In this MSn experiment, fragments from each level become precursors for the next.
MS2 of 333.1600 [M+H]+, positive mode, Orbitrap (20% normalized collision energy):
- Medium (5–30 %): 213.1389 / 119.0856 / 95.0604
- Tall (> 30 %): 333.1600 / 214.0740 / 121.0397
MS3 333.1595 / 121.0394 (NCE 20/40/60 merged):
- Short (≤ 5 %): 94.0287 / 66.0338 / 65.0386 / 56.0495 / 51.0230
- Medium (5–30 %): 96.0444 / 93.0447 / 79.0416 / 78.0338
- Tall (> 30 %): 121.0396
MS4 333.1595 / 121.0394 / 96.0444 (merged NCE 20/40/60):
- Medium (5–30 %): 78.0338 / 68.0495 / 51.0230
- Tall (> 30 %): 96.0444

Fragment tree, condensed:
C21H21N2O2+, minus C15H16O gives C6H5N2O+
Formula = C21H20N2O2
Smiles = CCc1ccccc1COc1ccccc1C(=O)Nc1cccnc1
Name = Ly93
